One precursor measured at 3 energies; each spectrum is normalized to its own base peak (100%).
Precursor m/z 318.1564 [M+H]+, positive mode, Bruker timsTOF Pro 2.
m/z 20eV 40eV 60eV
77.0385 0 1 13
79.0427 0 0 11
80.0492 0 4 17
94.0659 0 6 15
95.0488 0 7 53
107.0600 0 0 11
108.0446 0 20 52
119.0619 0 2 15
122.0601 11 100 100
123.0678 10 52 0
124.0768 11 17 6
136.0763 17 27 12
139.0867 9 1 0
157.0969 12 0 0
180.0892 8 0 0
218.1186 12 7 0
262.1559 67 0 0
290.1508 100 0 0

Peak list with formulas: 136.0763 C8H10NO+; 124.0768 C7H10NO+; 123.0678 C5H7N4+; 122.0601 C7H8NO+; 108.0446 C6H6NO+; 95.0488 C6H7O+; 94.0659 C6H8N+; 80.0492 C5H6N+. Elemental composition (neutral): C15H19N5O3. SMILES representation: COc1ccc(NC(=O)Cn2nnnc2C2CCOCC2)cc1.
